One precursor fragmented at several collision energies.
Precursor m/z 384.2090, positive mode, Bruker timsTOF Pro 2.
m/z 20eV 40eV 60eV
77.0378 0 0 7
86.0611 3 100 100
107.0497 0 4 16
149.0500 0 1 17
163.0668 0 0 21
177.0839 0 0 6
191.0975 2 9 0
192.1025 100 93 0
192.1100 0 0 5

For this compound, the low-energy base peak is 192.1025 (C11H14NO2+) and the high-energy base peak is 86.0611 (C4H8NO+).
Question: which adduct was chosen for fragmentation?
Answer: [M+H]+
Question: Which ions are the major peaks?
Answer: 192.1025 C11H14NO2+, 163.0668 C9H8FN2+, 149.0500 C8H6FN2+, 107.0497 C7H7O+, 86.0611 C4H8NO+
Question: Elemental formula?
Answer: C22H26FN3O2
Question: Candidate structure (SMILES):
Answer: CCNC(=O)COc1ccc(CN2CCN(C3CC3)c3ccc(F)cc32)cc1
